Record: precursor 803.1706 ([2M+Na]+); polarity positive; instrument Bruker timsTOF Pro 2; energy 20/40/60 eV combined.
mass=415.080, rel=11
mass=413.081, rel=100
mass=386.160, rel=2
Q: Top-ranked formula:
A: C15H22N2O6S2
Q: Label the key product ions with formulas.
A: 413.081 C15H22N2NaO6S2+
Q: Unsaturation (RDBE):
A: 6
Q: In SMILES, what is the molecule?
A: Cc1cc(S(=O)(=O)N2CCCC(S(=O)(=O)N(C)C)C2)ccc1C(=O)O
